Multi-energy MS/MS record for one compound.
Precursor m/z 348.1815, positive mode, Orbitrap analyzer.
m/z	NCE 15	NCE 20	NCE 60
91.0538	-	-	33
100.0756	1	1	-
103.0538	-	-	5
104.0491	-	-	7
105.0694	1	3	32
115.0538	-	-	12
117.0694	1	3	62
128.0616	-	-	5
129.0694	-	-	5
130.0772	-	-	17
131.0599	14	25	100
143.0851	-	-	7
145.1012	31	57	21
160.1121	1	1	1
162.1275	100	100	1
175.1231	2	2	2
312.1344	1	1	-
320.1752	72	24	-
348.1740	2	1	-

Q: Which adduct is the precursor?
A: [M+H]+
Q: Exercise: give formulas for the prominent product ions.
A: 162.1275 C11H16N+, 145.1012 C11H13+, 130.0772 C10H10+, 117.0694 C9H9+, 115.0538 C9H7+, 105.0694 C8H9+, 91.0538 C7H7+
Q: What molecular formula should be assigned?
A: C20H21N5O
Q: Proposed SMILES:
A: CCC1c2ccccc2CCN1C(=O)Cc1ccc(-n2cnnn2)cc1
